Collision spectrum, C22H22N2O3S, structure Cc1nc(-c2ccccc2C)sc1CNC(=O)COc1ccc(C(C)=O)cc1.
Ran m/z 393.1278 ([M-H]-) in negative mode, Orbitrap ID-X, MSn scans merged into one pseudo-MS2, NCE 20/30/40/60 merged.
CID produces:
strong (>30%): 92.0268 [C6H4O-] 135.0450 [C8H7O2-]
medium (5-30%): 70.9959 93.0346 [C6H5O-] 120.0217 [C7H4O2-] 134.0611 [C8H8NO-] 188.0533 [C11H10NS-] 258.0590 [C14H12NO2S-] 335.1214 [C20H19N2OS-]
weak (<5%): 91.0427 108.0216 393.1265 [C22H21N2O3S-]
